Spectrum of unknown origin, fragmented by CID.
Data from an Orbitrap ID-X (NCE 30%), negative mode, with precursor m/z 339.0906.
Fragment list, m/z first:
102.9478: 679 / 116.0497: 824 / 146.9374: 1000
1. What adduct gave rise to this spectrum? [M-H]-
2. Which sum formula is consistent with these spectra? C19H17ClN2O2
3. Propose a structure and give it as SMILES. CCCN1C(=O)C(O)(c2c[nH]c3ccccc23)c2cc(Cl)ccc21
